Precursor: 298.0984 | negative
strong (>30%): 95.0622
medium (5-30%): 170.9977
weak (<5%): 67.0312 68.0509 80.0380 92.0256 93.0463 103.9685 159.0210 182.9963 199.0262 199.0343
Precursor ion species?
[M-H]-
Candidate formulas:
C11H17N5O3S (+1.6 ppm), C11H15ClFN7 (-1.6 ppm), C16H14FN3O2 (-4.4 ppm), C14H19FNO3P (-10.0 ppm); 35 CHNOPSFCl formulas within 10 ppm
Identify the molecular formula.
C11H17N5O3S
Label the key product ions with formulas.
95.0622 C5H7N2-, 80.0380 C4H4N2-, 67.0312 C3H3N2-
Any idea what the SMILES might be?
S(=O)(=O)(Nc1noc(C(C)(C)C)n1)c1cnn(CC)c1
Instrument:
Bruker timsTOF Pro 2
Collision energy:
60 eV
Collision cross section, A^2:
174.0
